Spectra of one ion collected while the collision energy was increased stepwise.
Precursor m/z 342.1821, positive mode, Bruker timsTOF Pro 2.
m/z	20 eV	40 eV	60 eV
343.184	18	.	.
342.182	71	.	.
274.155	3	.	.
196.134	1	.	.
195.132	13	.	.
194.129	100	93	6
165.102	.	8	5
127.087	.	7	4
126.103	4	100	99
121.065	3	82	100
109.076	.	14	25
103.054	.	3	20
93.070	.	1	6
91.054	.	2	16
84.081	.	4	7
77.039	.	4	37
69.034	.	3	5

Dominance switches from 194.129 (C10H16N3O+) to 121.065 (C8H9O+) across the collision energy range.
{"adduct": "[M+H]+", "formula": "C19H23N3O3", "smiles": "Cc1ccc(CC(=O)N2CCCC(c3noc(C4CC4)n3)C2)cc1O"}
